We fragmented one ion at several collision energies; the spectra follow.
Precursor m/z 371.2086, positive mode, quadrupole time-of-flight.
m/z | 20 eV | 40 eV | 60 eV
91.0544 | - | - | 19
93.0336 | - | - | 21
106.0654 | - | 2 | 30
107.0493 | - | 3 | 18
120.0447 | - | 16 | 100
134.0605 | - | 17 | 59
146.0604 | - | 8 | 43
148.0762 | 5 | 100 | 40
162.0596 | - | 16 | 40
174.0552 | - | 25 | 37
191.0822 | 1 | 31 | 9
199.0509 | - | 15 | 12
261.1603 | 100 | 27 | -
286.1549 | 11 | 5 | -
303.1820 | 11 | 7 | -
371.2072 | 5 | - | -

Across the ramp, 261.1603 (C15H21N2O2+) is the base peak at the low end and 120.0447 (C7H6NO+) at the high end.
Question: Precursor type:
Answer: [M+H]+
Question: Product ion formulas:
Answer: 303.1820 C16H23N4O2+, 261.1603 C15H21N2O2+, 199.0509 C11H7N2O2+, 191.0822 C10H11N2O2+, 174.0552 C10H8NO2+, 148.0762 C9H10NO+, 146.0604 C9H8NO+, 134.0605 C8H8NO+
Question: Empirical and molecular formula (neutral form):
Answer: C20H26N4O3
Question: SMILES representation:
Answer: CCC(CC)NC(=O)C1CN(Cc2noc(C3CC3)n2)c2ccccc2O1
